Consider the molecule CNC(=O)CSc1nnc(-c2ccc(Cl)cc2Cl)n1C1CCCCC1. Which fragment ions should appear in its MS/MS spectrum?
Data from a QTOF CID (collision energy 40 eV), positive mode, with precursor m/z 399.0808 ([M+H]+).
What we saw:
above 30% of base peak: 285.960 257.966 198.983
CCS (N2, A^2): 191.6
